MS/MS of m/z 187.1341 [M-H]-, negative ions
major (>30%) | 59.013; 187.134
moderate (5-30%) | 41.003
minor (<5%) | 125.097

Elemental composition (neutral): C10H20O3. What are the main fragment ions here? 59.013 C2H3O2-; 41.003 C2HO-. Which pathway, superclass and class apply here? Fatty acids / Fatty Acids and Conjugates / Hydroxy fatty acids. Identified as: 3-hydroxydecanoic acid. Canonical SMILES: CCCCCCCC(O)CC(=O)O. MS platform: Orbitrap ID-X, MSn scans merged into one pseudo-MS2. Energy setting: stepped or merged NCE 20/30/40/60.
